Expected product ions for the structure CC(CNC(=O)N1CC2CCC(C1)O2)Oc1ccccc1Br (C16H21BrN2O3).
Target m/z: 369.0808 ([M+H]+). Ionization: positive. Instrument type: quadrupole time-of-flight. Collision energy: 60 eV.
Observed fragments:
77.039 Th / 0.10
79.055 Th / 0.13
81.058 Th / 0.07
82.029 Th / 1.00
94.065 Th / 0.07
96.081 Th / 0.26
114.092 Th / 0.23
140.071 Th / 0.35
